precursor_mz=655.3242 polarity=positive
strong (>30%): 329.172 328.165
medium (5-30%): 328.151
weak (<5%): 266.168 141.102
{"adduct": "[2M+H]+", "formula": "C18H21N3O3", "smiles": "Cc1nc2ccc(C(=O)NC3CCC(C(=O)O)CC3)cc2nc1C", "instrument": "Bruker timsTOF Pro 2", "collision_energy": "20/40/60 eV combined", "ccs": "247.5"}
